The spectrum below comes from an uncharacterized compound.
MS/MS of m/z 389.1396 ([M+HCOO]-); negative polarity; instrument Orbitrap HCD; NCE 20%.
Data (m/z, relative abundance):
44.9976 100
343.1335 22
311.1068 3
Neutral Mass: 344.1406
Precursor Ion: C16H25N2O7S-
Formula: C15H24N2O5S
Rdbe: 5
Smiles: COC1(CNC(=O)c2cc(C)oc2C)CCN(S(C)(=O)=O)CC1
